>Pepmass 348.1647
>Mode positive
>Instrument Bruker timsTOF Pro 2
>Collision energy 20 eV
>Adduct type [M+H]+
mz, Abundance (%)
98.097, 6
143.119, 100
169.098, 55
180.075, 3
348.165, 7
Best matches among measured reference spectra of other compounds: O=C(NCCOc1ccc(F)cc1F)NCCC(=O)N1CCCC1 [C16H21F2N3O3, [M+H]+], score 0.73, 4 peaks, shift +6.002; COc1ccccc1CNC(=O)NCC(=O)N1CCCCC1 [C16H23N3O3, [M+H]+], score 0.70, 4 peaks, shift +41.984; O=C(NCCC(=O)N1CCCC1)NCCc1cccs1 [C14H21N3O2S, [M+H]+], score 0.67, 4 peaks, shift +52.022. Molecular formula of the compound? C14H20F3N5O2. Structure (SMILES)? CCN1CCCC(NC(=O)Nc2cnn(CC)c2C(F)(F)F)C1=O.
